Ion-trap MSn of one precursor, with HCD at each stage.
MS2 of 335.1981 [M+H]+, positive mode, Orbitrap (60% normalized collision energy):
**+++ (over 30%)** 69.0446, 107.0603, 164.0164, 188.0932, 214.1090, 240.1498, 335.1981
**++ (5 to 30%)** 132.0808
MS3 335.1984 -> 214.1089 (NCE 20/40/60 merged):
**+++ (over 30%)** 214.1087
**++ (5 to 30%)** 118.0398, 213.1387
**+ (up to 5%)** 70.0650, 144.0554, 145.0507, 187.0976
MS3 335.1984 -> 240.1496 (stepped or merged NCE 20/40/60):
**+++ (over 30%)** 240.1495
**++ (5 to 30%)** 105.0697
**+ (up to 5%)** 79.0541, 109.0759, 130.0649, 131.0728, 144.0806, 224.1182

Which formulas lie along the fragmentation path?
C19H23N6+ -(C8H11N)-> C11H12N5+
Q: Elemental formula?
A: C19H22N6
Q: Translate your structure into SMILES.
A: Cc1ccc(C)c(N2CCN(c3cc(-n4ccnc4)ncn3)CC2)c1
